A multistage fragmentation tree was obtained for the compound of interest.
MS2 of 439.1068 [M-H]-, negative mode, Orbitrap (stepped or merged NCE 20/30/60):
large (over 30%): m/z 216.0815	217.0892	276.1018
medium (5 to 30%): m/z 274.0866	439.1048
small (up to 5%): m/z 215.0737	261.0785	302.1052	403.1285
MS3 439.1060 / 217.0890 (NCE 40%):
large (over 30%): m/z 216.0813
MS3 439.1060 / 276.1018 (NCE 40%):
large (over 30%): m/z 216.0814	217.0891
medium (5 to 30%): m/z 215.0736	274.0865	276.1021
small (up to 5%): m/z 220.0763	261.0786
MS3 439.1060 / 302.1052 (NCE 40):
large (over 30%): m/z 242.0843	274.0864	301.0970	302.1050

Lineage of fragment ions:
C23H20ClN2O5-, minus C7H9ClNO5 gives C16H11N-
Give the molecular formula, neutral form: C23H21ClN2O5. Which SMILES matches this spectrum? COC(=O)c1ccc(C2c3[nH]c4ccccc4c3CC(C(=O)OC)N2C(=O)CCl)cc1. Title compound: RSL3.
